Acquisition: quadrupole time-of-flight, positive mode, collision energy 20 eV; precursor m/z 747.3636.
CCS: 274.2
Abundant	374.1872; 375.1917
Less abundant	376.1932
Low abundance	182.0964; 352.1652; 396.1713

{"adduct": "[2M+H]+", "formula": "C23H23N3O2", "fragments": "374.1872 C23H24N3O2+", "groups": "amide; aniline nitrogen; benzene ring", "smiles": "CCNC(=O)c1cccc(NC(=O)CNc2ccccc2-c2ccccc2)c1", "name": "3-[2-({[1,1'-biphenyl]-2-yl}amino)acetamido]-N-ethylbenzamide"}
